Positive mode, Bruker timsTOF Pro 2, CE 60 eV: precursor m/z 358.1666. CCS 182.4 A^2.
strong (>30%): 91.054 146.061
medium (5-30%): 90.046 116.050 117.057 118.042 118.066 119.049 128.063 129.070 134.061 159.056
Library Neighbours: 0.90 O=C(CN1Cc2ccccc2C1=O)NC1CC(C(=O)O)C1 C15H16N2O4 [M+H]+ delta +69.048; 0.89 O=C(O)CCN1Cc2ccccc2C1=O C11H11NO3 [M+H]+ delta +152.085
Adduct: [M+H]+
Candidate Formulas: C21H19N5O (+1.0 ppm), C14H28FNO6S (-7.9 ppm), C18H29ClNO2P (-8.7 ppm); 53 CHNOPSFCl formulas within 10 ppm
Formula: C21H19N5O
Fragments: 146.061 C9H8NO+; 119.049 C8H7O+; 91.054 C7H7+
Diagnostic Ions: 91.054 = benzyl/tropylium
Name: (3S,4R)-4-phenyl-1-{2-[(1H-1,2,4-triazol-1-yl)methyl]benzoyl}pyrrolidine-3-carbonitrile
Smiles: N#CC1CN(C(=O)c2ccccc2Cn2cncn2)CC1c1ccccc1
